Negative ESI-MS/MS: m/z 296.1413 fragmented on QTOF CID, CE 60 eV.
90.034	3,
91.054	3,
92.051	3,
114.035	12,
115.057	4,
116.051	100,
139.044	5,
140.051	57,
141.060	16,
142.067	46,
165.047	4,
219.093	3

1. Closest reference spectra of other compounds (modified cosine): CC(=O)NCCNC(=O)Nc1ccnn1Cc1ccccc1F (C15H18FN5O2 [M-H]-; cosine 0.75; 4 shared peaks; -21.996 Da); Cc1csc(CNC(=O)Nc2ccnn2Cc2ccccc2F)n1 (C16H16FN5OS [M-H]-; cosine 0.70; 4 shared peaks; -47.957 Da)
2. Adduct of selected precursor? [M-H]-
3. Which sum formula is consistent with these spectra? C17H19N3O2
4. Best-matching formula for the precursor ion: C17H18N3O2-
5. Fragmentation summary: 142.067 C10H8N-; 141.060 C10H7N-; 140.051 C10H6N-; 116.051 C8H6N-; 114.035 C8H4N-
6. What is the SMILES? c1(C(=O)NC2CCC(=O)NC2C)ccc(C2(C#N)CC2)cc1
